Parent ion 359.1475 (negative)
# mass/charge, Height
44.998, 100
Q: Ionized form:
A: [M+HCOO]-
Q: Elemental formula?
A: C15H18N6O2
Q: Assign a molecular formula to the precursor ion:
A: C16H19N6O4-
Q: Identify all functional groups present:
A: amide, aniline nitrogen, benzene ring, piperazine
Q: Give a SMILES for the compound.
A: Cn1nncc1C(=O)N1CCN(c2ccc(C(N)=O)cc2)CC1
Q: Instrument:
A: Orbitrap ID-X
Q: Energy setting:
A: NCE 60
